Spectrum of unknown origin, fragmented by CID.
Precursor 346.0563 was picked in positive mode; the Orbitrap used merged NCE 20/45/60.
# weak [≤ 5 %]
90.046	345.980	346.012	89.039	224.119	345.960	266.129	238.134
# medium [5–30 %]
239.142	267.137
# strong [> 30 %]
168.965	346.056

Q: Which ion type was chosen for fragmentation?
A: [M+H]+
Q: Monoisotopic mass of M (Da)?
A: 345.0477
Q: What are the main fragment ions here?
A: 267.137 C16H17N3O+; 239.142 C15H17N3+; 168.965 C7H6Br+; 90.046 C7H6+
Q: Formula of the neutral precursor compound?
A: C16H16BrN3O
Q: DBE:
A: 10
Q: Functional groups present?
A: lactam, benzene ring, pyrimidine, aryl bromide
Q: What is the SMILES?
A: Cc1nc(C)c2c(n1)N(Cc1ccc(Br)cc1)C(=O)CC2
